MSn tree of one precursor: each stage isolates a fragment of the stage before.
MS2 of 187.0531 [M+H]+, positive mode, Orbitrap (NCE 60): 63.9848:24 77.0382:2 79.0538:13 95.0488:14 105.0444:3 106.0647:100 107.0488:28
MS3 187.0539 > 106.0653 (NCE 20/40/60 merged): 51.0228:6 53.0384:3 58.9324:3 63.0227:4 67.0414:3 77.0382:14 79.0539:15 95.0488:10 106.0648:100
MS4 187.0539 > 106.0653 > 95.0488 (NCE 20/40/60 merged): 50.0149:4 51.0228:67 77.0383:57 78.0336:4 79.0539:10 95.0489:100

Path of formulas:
C7H11N2O2S+ -(H3NO2S)-> C7H8N+
Q: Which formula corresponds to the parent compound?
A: C7H10N2O2S
Q: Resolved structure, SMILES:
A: NCc1ccc(S(N)(=O)=O)cc1
Q: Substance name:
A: mafenide
